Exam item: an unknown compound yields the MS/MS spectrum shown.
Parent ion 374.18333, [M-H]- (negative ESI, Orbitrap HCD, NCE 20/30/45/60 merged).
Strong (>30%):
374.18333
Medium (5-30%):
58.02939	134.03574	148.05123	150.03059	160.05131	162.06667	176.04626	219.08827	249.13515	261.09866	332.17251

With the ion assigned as [M-H]-, the free molecule has mass 374.18333 + 1.0073 = 375.1906.
Neutral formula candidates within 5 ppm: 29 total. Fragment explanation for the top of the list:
C18H25N5O4 -0.1 ppm, 100%
C16H27F2N5OS +0.4 ppm, 72%
C13H26ClN9O2 +2.2 ppm, 71%
C12H26N9O3P +2.6 ppm, 83%
Since C18H25N5O4 explains more fragment intensity than any rival, it was chosen (-0.1 ppm, RDBE 9).
Assign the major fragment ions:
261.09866 C12H13N4O3-, loss of C6H11NO
249.13515 C12H17N4O2-, loss of C6H7NO2
219.08827 C10H11N4O2-, loss of C8H13NO2
176.04626 C8H6N3O2-, loss of C10H18N2O2
162.06667 C8H8N3O-, loss of C10H16N2O3
160.05131 C8H6N3O-, loss of C10H18N2O3
148.05123 C7H6N3O-, loss of C11H18N2O3
134.03574 C6H4N3O-, loss of C12H20N2O3
58.02939 C2H4NO-, loss of C16H20N4O3
Annotation: COc1ccc(NC(=O)C2CCNC(=O)C2)c(N2CCN(C(C)=O)CC2)n1, C18H25N5O4
Exact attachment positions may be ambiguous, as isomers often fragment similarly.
